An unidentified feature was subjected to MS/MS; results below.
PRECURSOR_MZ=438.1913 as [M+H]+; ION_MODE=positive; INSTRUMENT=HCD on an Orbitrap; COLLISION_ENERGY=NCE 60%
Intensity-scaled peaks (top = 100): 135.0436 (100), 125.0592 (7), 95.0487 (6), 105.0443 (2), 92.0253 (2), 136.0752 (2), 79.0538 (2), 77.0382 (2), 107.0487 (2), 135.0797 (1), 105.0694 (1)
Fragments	135.0436 C8H7O2+; 125.0592 C7H9O2+; 95.0487 C6H7O+
Diagnostic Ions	135.0436 = methylenedioxybenzyl or methoxybenzoyl
Formula	C25H27NO6
Groups	amide; alcohol; methoxy; benzene ring
Smiles	COc1ccc(OCC(O)CN(C(=O)c2ccc(OC)cc2)c2ccc(OC)cc2)cc1
